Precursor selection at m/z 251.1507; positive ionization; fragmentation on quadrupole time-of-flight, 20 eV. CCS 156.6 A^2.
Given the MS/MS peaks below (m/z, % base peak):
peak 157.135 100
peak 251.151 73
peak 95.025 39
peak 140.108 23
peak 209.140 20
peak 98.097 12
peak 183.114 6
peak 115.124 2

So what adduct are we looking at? [M+H]+. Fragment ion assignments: 209.140 C10H17N4O+; 157.135 C8H17N2O+; 140.108 C8H14NO+; 98.097 C6H12N+; 95.025 C4H3N2O+. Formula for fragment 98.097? C6H12N+. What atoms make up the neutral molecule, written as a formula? C12H18N4O2. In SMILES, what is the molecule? CC(=O)N1CCC(CNC(=O)c2cn[nH]c2)CC1.
